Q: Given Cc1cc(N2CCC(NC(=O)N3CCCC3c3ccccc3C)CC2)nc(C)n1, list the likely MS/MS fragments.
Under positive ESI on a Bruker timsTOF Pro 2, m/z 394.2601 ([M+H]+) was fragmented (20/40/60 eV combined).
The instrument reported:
> 30 % | 233.1404 [C12H17N4O+], 394.2620 [C23H32N5O+]
5–30 % | 136.0874 [C7H10N3+], 190.1343 [C11H16N3+]
≤ 5 % | 119.0497, 145.1016 [C11H13+]
Collision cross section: 203.3
